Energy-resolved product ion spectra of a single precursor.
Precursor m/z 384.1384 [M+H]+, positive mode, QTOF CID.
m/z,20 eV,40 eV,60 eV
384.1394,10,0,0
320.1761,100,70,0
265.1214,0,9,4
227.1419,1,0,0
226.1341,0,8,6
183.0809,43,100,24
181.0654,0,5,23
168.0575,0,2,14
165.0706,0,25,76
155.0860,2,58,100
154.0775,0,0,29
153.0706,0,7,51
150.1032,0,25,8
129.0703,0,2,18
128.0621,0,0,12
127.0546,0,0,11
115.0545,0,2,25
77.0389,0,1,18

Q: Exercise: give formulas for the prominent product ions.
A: 183.0809 C13H11O+; 181.0654 C13H9O+; 168.0575 C7H10N3S+; 165.0706 C13H9+; 155.0860 C12H11+; 154.0775 C12H10+; 153.0706 C12H9+; 77.0389 C6H5+
Q: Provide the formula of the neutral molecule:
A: C20H21N3O3S
Q: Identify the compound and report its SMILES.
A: O=S(=O)(Cc1ccccc1Oc1ccccc1)c1nnc2n1CCCCC2
